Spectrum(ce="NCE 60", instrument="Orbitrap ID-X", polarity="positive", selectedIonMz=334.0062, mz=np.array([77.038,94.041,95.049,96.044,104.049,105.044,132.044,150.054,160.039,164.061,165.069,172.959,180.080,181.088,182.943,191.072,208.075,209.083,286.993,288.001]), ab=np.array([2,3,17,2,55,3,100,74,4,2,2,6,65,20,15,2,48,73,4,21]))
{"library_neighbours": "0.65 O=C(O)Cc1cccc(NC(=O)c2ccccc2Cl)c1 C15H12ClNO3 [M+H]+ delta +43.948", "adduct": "[M+H]+", "formula": "C15H12BrNO3", "fragments": "288.001 C14H11BrNO+; 209.083 C14H11NO+; 208.075 C14H10NO+; 181.088 C13H11N+; 180.080 C13H10N+; 150.054 C8H8NO2+; 132.044 C8H6NO+; 104.049 C7H6N+", "rdbe": "10", "smiles": "c1cc(C(=O)c2cccc(CC(=O)O)c2N)ccc1Br", "name": "Bromfenac"}
